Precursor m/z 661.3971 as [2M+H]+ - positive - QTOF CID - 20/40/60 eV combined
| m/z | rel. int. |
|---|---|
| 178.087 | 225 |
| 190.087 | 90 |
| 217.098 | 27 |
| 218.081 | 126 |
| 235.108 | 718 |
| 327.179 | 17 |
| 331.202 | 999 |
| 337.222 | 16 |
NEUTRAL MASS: 330.1943
PRECURSOR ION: C38H53N4O6+
FRAGMENTS: 331.202 C19H27N2O3+, 235.108 C12H15N2O3+, 178.087 C10H12NO2+
FORMULA: C19H26N2O3
GROUPS: amide; lactam; benzene ring
SMILES: O=C(COc1cccc(N2CCCC2=O)c1)NC1CCCCCC1
